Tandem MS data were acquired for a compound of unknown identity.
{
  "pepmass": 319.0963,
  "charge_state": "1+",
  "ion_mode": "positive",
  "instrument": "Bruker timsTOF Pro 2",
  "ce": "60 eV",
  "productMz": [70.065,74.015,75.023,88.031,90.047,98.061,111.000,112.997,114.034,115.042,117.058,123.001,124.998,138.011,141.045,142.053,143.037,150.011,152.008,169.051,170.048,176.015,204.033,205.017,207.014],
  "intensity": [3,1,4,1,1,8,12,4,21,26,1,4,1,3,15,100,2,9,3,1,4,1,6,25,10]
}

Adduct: [M+H]+
Precursor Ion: C15H16ClN4O2+
Diagnostic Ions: 70.065 = pyrrolinium (proline/pyrrolidine immonium)
Formula: C15H15ClN4O2
Groups: amide, lactam, benzene ring, pyrazole, aryl chloride
Smiles: c1cccc(Cl)c1-n1ccc(C(=O)NC2CCN(C)C2=O)n1
